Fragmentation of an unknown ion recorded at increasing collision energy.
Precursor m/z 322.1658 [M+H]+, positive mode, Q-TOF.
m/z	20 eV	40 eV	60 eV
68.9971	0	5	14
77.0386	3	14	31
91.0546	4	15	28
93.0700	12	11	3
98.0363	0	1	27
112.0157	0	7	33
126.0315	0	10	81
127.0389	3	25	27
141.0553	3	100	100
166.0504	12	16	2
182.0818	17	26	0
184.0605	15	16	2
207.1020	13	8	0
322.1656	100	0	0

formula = C17H23NO5
smiles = CCOC1CC(N(C)C(=O)c2cc(=O)c(OC)co2)C12CCC2
